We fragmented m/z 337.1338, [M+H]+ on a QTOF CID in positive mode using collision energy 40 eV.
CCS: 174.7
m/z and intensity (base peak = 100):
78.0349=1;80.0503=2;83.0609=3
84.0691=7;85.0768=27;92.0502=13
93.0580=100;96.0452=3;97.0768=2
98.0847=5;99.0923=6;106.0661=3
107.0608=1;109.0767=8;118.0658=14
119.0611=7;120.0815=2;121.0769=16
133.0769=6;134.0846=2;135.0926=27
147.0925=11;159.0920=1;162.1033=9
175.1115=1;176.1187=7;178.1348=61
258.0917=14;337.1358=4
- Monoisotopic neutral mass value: 336.1256
- Which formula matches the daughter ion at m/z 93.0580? C6H7N+
- Loss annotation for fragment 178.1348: C5H5NO3S
- What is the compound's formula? C15H20N4O3S
- Double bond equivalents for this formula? 8
- Structural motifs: tertiary amine, sulfonamide, pyridine, piperazine
- SMILES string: Cc1conc1CS(=O)(=O)N1CCN(Cc2ccccn2)CC1
